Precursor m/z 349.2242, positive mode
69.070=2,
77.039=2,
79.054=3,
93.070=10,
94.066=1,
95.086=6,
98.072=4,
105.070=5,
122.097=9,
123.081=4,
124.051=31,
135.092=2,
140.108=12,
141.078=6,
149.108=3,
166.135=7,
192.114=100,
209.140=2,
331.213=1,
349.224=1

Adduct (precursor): [M+H]+
Possible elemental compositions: C18H28N4O3 (+2.2 ppm), C16H33N2O4P (-2.5 ppm), C18H31ClF2N2 (+7.3 ppm), C15H29F5N2O (-8.8 ppm); 22 CHNOPSFCl formulas within 10 ppm
Elemental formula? C18H28N4O3
How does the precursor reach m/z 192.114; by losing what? C8H15NO2
Enter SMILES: Cn1cc(NC(=O)NCC2CC3CC2C(O)C3O)c(C2CCCC2)n1
MS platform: Bruker timsTOF Pro 2
Collision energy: 40 eV
CCS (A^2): 190.4
